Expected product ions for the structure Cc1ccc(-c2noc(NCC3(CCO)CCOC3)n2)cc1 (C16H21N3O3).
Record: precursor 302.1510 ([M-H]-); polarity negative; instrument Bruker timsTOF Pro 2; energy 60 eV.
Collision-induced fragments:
>30%: 130.053 131.061 [C8H7N2-]
5-30%: 186.067 [C10H8N3O-] 151.088 174.066 [C9H8N3O-] 106.066 [C7H8N-]
<5%: 119.063 [C7H7N2-]
